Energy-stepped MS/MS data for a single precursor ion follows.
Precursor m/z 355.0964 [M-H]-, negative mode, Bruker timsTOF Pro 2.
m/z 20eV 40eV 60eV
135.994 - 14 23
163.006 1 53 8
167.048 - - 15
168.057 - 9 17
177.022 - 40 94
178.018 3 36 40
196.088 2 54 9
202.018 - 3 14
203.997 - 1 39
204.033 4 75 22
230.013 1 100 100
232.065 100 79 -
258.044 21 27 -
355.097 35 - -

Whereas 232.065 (C12H11ClN3-) is the most intense fragment under gentle conditions, 230.013 (C11H5ClN3O-) prevails under harsh ones.
Note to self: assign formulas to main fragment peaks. 258.044 C13H9ClN3O-; 232.065 C12H11ClN3-; 230.013 C11H5ClN3O-; 204.033 C10H7ClN3-; 202.018 C10H5ClN3-; 196.088 C12H10N3-; 178.018 C8H5ClN3-; 177.022 C9H6ClN2-
MolecularFormula: C18H17ClN4O2
Assigned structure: C1CCC(C(=O)NCc2ccco2)N1c1ncnc2cc(Cl)ccc12
Chemical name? 1-(7-chloroquinazolin-4-yl)-N-[(furan-2-yl)methyl]pyrrolidine-2-carboxamide
